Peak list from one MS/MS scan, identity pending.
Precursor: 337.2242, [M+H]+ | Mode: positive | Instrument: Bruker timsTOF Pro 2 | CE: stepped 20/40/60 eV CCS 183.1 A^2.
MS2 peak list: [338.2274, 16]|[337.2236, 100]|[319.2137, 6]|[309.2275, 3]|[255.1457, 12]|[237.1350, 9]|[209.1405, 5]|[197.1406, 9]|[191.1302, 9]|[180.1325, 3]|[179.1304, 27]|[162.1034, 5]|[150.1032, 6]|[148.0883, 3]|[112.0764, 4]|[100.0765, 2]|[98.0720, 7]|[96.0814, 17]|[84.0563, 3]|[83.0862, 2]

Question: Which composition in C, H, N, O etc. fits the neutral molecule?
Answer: C17H28N4O3
Question: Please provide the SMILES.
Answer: Cn1cnnc1CC1(O)CCCN(C(=O)COCC2CCCC2)C1
